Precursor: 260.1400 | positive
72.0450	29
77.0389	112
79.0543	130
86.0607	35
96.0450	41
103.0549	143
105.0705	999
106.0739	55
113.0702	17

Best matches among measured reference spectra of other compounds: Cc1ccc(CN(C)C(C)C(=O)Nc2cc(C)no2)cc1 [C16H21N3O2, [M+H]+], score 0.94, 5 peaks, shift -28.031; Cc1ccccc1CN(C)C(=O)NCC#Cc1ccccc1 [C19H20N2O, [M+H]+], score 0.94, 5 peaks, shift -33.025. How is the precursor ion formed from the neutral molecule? [M+H]+. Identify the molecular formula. C14H17N3O2. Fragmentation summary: 105.0705 C8H9+, 103.0549 C8H7+, 79.0543 C6H7+. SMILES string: Cc1noc(C)c1NC(=O)NC(C)c1ccccc1. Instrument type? Bruker timsTOF Pro 2. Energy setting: 40 eV. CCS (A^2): 159.2.
